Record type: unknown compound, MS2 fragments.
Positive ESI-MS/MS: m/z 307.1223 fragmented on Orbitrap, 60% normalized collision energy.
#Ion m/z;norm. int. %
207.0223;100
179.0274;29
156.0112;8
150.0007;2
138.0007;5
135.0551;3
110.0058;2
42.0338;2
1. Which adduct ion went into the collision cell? [M+H]+
2. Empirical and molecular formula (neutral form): C14H18N4O2S
3. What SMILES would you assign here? Cc1c(C(=O)N2CCN(C)CC2)sc2ncn(C)c(=O)c12
